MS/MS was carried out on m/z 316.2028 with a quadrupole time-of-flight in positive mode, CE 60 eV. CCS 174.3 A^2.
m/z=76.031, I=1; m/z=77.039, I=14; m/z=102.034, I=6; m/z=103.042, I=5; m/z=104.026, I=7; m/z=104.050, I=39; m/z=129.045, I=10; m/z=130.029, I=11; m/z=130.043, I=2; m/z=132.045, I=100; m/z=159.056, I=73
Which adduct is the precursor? [M+H]+. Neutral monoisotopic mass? 315.1947. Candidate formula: C18H25N3O2. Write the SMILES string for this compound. CC(C)CN(CC(C)C)C(=O)Cn1ncc2ccccc2c1=O.
